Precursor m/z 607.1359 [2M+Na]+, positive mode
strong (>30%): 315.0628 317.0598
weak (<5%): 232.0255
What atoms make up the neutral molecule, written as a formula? C13H13ClN4O2
MS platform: Bruker timsTOF Pro 2
Collision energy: 20/40/60 eV combined
CCS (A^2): 225.8
